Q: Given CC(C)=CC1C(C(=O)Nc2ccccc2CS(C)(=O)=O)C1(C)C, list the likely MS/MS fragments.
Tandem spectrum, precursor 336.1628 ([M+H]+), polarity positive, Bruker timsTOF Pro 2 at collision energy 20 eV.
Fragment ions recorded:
123.118: 1.00
151.112: 0.78
132.045: 0.27
336.164: 0.18
81.071: 0.07
256.171: 0.05
109.066: 0.05
109.102: 0.04
186.059: 0.04
212.038: 0.04
106.066: 0.03
125.133: 0.03
133.102: 0.02
95.086: 0.02
Collision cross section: 180.8
